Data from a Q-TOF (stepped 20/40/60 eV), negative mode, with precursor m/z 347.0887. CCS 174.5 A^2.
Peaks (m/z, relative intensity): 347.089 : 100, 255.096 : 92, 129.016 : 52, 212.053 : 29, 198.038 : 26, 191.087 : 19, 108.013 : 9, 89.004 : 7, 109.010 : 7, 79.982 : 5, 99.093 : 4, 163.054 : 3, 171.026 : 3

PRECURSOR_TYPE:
[M-H]-
Molecular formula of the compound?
C14H18F2N2O4S
Name:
2-[(2R)-4-(ethanesulfonyl)-2-methylpiperazine-1-carbonyl]-4,6-difluorophenol
Top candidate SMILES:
CCS(=O)(=O)N1CCN(C(=O)c2cc(F)cc(F)c2O)C(C)C1
